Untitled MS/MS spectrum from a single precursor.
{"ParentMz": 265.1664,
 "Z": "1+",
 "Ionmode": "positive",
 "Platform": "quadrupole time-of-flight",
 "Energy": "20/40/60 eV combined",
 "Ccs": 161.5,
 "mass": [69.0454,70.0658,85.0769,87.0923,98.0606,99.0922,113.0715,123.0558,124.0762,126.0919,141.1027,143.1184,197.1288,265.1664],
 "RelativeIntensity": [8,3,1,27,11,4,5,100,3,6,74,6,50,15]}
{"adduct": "[M+H]+", "neutral_mass": "264.1586", "fragments": "197.1288 C10H17N2O2+, 141.1027 C7H13N2O+, 123.0558 C6H7N2O+, 98.0606 C5H8NO+, 87.0923 C4H11N2+", "formula": "C13H20N4O2", "rdbe": "6", "smiles": "CCC(=O)N1CCN(C(=O)CCn2cccn2)CC1"}
